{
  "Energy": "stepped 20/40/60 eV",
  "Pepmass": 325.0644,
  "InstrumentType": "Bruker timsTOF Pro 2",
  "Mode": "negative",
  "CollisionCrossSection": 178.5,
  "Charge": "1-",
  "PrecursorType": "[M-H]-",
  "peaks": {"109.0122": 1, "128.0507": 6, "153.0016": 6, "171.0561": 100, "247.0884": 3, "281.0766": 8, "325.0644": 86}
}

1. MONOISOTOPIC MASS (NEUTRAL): 326.0725
2. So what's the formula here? C17H14N2O3S
3. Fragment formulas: 281.0766 C16H13N2OS-, 171.0561 C10H7N2O-, 153.0016 C7H5O2S-
4. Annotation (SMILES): O=C(O)CC(NC(=O)c1cncc2ccccc12)c1cccs1
5. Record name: 3-[(isoquinolin-4-yl)formamido]-3-(thiophen-2-yl)propanoic acid
